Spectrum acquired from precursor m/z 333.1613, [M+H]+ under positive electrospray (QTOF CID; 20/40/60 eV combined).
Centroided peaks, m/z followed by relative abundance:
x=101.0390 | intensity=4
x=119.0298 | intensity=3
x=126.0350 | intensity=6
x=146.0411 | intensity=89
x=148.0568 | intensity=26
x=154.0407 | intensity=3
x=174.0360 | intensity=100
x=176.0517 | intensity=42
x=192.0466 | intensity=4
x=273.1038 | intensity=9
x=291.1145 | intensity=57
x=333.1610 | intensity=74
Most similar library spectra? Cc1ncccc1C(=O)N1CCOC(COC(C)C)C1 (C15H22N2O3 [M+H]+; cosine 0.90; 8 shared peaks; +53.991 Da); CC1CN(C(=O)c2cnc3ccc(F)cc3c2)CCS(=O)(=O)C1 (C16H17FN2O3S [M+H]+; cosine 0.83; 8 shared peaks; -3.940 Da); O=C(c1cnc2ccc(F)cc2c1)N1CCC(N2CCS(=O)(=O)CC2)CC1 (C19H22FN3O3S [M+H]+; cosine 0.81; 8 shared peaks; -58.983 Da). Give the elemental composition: C18H21FN2O3. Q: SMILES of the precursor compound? CC(C)OCC1CN(C(=O)c2cnc3ccc(F)cc3c2)CCO1. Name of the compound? 6-fluoro-3-{2-[(propan-2-yloxy)methyl]morpholine-4-carbonyl}quinoline.
